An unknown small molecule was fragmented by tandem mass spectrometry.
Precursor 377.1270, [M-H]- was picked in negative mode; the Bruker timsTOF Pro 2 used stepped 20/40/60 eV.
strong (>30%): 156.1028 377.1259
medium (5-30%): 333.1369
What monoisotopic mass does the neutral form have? 378.1346. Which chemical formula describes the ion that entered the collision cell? C19H22ClN2O4-. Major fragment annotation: 333.1369 C18H22ClN2O2-, 156.1028 C8H14NO2-. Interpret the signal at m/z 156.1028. C8H14NO2-. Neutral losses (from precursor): CO2 (carbon dioxide) to 333.1369. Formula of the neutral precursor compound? C19H23ClN2O4. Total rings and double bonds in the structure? 9. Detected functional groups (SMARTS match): carboxylic acid; amide; lactam; benzene ring; piperidine; aryl chloride. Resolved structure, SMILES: O=C(O)CCC1CCCN(C(=O)C2CCN(c3ccc(Cl)cc3)C2=O)C1.
